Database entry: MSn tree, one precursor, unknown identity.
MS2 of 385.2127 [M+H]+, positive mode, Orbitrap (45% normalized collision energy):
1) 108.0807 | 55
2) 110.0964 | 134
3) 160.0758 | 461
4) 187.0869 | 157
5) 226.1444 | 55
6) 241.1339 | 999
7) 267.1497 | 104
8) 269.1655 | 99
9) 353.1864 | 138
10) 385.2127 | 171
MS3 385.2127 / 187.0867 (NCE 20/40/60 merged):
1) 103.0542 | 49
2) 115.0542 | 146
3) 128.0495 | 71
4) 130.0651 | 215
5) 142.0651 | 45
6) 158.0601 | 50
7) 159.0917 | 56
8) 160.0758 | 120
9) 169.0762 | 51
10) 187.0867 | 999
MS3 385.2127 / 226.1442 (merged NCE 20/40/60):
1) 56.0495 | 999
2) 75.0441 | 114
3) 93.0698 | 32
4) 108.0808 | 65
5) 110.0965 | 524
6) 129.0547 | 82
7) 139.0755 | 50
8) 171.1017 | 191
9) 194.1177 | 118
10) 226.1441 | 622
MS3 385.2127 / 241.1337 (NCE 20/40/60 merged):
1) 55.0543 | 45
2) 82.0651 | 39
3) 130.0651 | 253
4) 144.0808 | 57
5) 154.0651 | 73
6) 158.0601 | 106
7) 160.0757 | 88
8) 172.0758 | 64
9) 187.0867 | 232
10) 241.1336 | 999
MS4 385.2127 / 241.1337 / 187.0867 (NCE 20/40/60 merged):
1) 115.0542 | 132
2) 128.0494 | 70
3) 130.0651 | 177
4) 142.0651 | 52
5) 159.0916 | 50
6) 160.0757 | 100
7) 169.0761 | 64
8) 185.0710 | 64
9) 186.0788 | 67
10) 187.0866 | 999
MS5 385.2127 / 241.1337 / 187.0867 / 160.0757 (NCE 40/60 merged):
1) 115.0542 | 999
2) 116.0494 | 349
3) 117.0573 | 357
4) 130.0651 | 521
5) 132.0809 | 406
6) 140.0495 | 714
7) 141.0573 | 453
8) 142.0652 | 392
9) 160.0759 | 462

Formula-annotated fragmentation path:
C22H29N2O4+, minus C11H18O3 gives C11H11N2O+
C22H29N2O4+, minus C10H9NO gives C12H20NO3+
C22H29N2O4+, minus C7H12O3 gives C15H17N2O+, minus C4H6 gives C11H11N2O+, minus CHN gives C10H10NO+
Formula	C22H28N2O4
Smiles	CCC1CN2CCC3(C(=O)Nc4ccccc43)C2CC1C(=COC)C(=O)OC
